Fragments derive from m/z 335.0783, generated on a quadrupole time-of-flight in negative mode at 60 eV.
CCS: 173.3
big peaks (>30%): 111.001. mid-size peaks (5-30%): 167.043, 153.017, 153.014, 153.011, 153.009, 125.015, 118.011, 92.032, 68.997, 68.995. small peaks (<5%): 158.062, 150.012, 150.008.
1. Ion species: [M-H]-
2. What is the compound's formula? C14H16ClF3N2O2
3. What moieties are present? urea, benzene ring, morpholine, trifluoromethyl, aryl chloride
4. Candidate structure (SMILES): CC(NC(=O)N1CCOC(c2ccc(Cl)cc2)C1)C(F)(F)F
